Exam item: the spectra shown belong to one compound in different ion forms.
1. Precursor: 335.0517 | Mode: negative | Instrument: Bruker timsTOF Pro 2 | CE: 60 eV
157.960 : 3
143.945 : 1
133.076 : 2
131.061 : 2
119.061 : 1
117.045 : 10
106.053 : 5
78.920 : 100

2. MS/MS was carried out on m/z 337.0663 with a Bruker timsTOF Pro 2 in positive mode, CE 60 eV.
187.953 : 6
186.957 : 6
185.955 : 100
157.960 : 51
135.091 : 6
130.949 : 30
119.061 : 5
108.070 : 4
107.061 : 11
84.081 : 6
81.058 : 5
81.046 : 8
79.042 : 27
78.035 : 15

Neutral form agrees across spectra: 336.0590 from 335.0517 as [M-H]-; 336.0590 from 337.0663 as [M+H]+.
1. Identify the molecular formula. C14H17BrN4O
2. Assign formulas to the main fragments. from the [M-H]- precursor, 117.045 C7H5N2-, 106.053 C6H6N2-, 78.920 Br-
3. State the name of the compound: 1-(4-bromo-1-methyl-1H-pyrrole-2-carbonyl)-2-(1H-imidazol-2-yl)piperidine
4. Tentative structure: Cn1cc(Br)cc1C(=O)N1CCCCC1c1ncc[nH]1
